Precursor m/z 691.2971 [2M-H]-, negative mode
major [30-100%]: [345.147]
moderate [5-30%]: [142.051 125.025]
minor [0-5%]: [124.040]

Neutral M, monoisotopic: 346.1529
Composition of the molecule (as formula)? C18H22N2O5
Any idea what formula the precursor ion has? C36H43N4O10-
What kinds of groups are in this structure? carboxylic acid, amide, lactam, benzene ring
In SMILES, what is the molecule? O=C(O)C1CCC1C(=O)NC1CC(=O)N(CCOc2ccccc2)C1
Instrument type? Bruker timsTOF Pro 2
Energy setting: 20/40/60 eV combined
Collision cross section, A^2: 256.3
